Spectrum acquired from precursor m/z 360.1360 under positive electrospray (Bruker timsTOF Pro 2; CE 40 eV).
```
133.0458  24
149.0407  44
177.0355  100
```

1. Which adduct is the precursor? [M+H]+
2. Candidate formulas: C10H20ClF2N7O3 (+0.8 ppm), C15H19F2N3O5 (-1.5 ppm), C18H18FN3O4 (+1.6 ppm), C12H19FN7O3P (+4.5 ppm), C9H17F4N9S (+6.5 ppm); 83 CHNOPSFCl formulas within 10 ppm
3. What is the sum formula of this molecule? C18H18FN3O4
4. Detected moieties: amide, methoxy, benzene ring, pyrrolidine, aryl fluoride
5. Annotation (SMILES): O=C(C1=Cc2cc(F)ccc2OC1)N1CC(OC)CC1c1nnc(C)o1
6. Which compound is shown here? 2-[(2R,4S)-1-(6-fluoro-2H-chromene-3-carbonyl)-4-methoxypyrrolidin-2-yl]-5-methyl-1,3,4-oxadiazole
